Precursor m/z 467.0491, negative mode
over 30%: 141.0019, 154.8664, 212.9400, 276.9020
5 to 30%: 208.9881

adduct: [M+Cl]-
formula: C19H21BrN4O3
smiles: COc1ccc(N2CC(C(=O)N3CC(Cn4cc(Br)cn4)C3)CC2=O)cc1
instrument: Orbitrap ID-X
collision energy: NCE 15/20/60 merged
